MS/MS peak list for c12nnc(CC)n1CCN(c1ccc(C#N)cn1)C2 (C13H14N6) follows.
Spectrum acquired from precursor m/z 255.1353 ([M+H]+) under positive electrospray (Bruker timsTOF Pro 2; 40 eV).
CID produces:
82.0653[3]
103.0290[33]
105.0449[2]
110.0715[88]
119.0604[17]
120.0576[8]
129.0449[3]
130.0411[9]
136.0870[4]
144.0562[9]
146.0717[100]
158.0719[11]
